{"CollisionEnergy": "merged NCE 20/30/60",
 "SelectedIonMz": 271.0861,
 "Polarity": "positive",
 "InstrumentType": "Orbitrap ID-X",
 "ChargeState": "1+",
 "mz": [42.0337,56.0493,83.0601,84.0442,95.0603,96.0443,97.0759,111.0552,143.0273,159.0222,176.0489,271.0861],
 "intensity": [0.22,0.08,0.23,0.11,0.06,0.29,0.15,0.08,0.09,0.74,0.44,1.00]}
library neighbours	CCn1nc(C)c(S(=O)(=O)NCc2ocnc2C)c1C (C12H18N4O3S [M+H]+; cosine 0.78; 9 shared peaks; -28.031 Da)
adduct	[M+H]+
formula	C10H14N4O3S
smiles	N(Cc1ocnc1C)S(=O)(=O)c1cn(C)nc1C
name	1,3-dimethyl-N-[(4-methyl-1,3-oxazol-5-yl)methyl]-1H-pyrazole-4-sulfonamide
